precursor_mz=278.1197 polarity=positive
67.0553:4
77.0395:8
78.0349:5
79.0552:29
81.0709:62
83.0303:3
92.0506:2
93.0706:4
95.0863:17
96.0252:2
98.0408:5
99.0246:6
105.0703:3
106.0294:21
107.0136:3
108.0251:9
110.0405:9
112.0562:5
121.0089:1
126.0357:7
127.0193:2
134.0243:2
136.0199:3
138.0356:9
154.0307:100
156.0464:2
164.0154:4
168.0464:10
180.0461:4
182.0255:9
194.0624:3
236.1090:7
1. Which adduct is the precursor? [M+H]+
2. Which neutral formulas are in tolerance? C6H18F2N5O3P (+3.2 ppm), C15H16FNO3 (+3.6 ppm), C11H15N7S (+5.3 ppm); 21 CHNOPSFCl formulas within 10 ppm
3. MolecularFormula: C15H16FNO3
4. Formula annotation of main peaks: 154.0307 C7H5FNO2+, 95.0863 C7H11+, 81.0709 C6H9+
5. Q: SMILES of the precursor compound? O=C(CC1=CCCCC1)Nc1cc(C(=O)O)ccc1F
6. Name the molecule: 3-[2-(cyclohex-1-en-1-yl)acetamido]-4-fluorobenzoic acid
7. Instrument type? Bruker timsTOF Pro 2
8. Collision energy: 40 eV
9. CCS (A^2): 167.3
